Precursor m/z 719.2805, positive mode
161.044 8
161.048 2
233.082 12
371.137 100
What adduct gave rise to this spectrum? [2M+Na]+. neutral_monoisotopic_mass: 348.1465. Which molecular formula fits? C16H21ClN6O. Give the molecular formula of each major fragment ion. 161.044 C5H6N4NaO+. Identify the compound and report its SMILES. c1ccc(N2CCC(CNC(=O)NCc3nc(C)n[nH]3)C2)c(Cl)c1. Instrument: Bruker timsTOF Pro 2. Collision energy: 20/40/60 eV combined. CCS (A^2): 253.5.
